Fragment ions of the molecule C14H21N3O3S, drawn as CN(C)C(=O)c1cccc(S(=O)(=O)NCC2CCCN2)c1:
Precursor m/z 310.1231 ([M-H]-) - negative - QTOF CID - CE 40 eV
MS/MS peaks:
+ below 5% | 175.087, 164.071, 63.962, 308.107, 163.052
++ 5-30% | 227.048, 310.123, 163.088, 64.971, 227.057
+++ above 30% of base peak | 212.038, 148.077
CCS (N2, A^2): 176.8
